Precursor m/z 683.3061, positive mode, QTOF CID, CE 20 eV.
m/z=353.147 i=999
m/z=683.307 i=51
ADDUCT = [2M+Na]+
NEUTRAL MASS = 330.1580
FORMULA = C18H22N2O4
PRECURSOR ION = C36H44N4NaO8+
FRAGMENTS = 353.147 C18H22N2NaO4+
